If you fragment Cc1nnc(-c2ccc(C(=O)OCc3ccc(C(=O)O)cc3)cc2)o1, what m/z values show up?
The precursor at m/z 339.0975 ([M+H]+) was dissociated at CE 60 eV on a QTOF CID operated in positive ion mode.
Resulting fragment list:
mz,intensity,formula
65.039,6,
77.039,21,C6H5+
79.055,4,C6H7+
89.039,16,C7H5+
90.036,29,
93.034,5,C6H5O+
104.026,7,C7H4O+
107.050,100,C7H7O+
117.058,4,
118.029,8,
121.029,43,C7H5O2+
135.045,53,C8H7O2+
145.041,5,C8H5N2O+
146.029,4,
149.024,70,C8H5O3+
159.056,5,C9H7N2O+
162.056,19,
163.053,4,C13H7+
165.070,8,C13H9+
187.051,7,C10H7N2O2+
